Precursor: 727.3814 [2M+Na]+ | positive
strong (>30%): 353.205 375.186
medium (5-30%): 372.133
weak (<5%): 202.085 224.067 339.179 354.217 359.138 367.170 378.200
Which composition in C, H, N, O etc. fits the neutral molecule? C19H26F2N2O2. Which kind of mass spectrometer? Bruker timsTOF Pro 2. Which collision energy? stepped 20/40/60 eV. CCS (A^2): 251.2.
